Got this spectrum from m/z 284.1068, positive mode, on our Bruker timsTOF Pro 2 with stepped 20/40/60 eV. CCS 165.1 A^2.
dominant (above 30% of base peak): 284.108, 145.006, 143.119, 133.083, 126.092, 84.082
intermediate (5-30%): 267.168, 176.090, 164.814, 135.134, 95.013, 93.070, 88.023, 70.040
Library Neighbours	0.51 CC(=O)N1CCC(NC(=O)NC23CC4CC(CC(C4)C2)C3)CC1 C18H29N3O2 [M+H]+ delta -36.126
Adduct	[M+H-CH3OH]+
Neutral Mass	315.1253
Formula	C13H21N3O4S
Smiles	COC1CCC2OCCN(S(=O)(=O)c3cnn(C)c3)C2C1
